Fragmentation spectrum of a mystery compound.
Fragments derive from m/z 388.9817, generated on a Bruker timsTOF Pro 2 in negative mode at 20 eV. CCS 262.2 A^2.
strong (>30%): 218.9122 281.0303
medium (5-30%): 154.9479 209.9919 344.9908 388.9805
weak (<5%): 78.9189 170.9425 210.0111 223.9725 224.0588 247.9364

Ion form [M-H]-; neutral M computed as 388.9817 + 1.0073 = 389.9890.
Elemental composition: C13H15BrN2O5S, +1.2 ppm, RDBE 7.
Here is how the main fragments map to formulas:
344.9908 C12H14BrN2O3S-, loss of carbon dioxide (CO2)
218.9122 C6H4BrO2S-, loss of C7H10N2O3
78.9189 Br-, loss of C13H14N2O5S; bromide
Top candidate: 3-bromo-5-{[(cyclopropylcarbamoyl)methyl](methyl)sulfamoyl}benzoic acid, C13H15BrN2O5S, SMILES C(C(=O)NC1CC1)N(C)S(=O)(=O)c1cc(Br)cc(C(=O)O)c1
